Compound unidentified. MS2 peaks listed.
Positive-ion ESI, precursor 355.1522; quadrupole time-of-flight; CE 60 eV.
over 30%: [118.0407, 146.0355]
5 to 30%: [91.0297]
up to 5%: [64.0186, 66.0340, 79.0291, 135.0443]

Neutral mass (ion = [M+H]+): 355.1522 - 1.0073 = 354.1449 Da.
The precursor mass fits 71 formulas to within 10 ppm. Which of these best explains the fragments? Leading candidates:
C14H19FN6O4 -0.7 ppm, 100%
C15H23N4O4P -2.2 ppm, 100%
C17H18N6O3 +2.5 ppm, 100%
C16H23ClN4O3 -2.7 ppm, 100%
Fragment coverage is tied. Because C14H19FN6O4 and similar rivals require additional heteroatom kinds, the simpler C17H18N6O3 is chosen (+2.5 ppm; RDBE 12).
Key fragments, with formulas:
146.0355 C7H4N3O+, loss of C10H15N3O2
118.0407 C6H4N3+, loss of C11H15N3O3
91.0297 C5H3N2+, loss of C12H16N4O3
Matched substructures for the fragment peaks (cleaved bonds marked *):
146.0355 *C(=O)c1cnn2cccnc12
118.0407 *c1cnn2cccnc12
What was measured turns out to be CC1CN(C(=O)c2cnn3cccnc23)CC(c2nc(C3CC3)no2)O1, i.e. C17H18N6O3.
